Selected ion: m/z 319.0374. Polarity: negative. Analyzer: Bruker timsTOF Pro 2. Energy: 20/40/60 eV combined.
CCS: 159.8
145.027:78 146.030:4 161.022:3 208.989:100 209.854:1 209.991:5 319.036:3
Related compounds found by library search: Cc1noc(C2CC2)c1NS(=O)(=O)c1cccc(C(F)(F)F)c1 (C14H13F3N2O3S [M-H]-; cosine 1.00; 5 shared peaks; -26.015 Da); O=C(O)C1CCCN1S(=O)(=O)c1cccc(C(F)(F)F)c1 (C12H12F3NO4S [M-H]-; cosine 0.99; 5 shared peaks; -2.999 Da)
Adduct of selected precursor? [M-H]-
Which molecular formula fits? C12H11F3N2O3S
Label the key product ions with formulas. 208.989 C7H4F3O2S-, 145.027 C7H4F3-
In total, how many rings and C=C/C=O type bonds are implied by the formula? 7
Predicted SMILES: Cc1noc(C)c1NS(=O)(=O)c1cccc(C(F)(F)F)c1
What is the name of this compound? N-(3,5-dimethyl-1,2-oxazol-4-yl)-3-(trifluoromethyl)benzene-1-sulfonamide
